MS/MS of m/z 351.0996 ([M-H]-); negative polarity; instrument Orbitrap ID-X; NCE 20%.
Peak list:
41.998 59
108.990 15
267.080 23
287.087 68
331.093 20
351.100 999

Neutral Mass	352.1068
Precursor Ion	C14H18F3N2O3S-
Fragments	287.087 C12H16FN2O3S-, 41.998 CNO-
Diagnostic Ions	41.998 = cyanate
Formula	C14H19F3N2O3S
Rdbe	5
Groups	amide; sulfonamide; benzene ring; trifluoromethyl
Smiles	C(C)CCN(C)S(=O)(=O)c1ccc(NC(=O)CC(F)(F)F)cc1
